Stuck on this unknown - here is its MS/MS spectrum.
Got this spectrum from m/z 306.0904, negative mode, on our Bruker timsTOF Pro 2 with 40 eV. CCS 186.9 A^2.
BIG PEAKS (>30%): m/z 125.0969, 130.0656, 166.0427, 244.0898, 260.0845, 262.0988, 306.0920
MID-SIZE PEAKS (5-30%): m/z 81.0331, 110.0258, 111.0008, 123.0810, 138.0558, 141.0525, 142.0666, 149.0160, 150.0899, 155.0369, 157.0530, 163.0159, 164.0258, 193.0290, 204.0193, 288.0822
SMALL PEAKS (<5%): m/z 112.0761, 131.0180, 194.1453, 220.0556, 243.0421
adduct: [M-H]-
neutral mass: 307.0975
neutral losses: CO2 (carbon dioxide) to 262.0988, CH2O2 (formic acid (or H2O + CO)) to 260.0845
formula: C16H18ClNO3
rdbe: 8
smiles: O=C(O)C1CCC(C(=O)NC2(c3cccc(Cl)c3)CC2)C1
